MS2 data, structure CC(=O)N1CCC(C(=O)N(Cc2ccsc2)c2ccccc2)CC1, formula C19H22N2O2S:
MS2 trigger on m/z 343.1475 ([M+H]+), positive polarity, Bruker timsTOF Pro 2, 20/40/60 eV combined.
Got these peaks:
# Low, up to 5%
126.092 [C7H12NO+]
# Mid, 5 to 30%
343.148 [C19H23N2O2S+]; 245.129 [C14H17N2O2+]; 154.087 [C8H12NO2+]; 112.076 [C6H10NO+]; 84.081 [C5H10N+]
# High, over 30%
97.011 [C5H5S+]
Ion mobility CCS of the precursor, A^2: 179.3
